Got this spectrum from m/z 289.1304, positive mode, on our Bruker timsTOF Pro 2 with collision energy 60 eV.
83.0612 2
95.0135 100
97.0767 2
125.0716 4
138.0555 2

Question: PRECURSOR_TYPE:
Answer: [M+H]+
Question: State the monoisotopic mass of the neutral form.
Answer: 288.1222
Question: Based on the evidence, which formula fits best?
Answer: C14H16N4O3
Question: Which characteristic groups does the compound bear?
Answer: amide; piperazine; furan
Question: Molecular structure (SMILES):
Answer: Cn1ccnc(N2CCN(C(=O)c3ccco3)CC2)c1=O
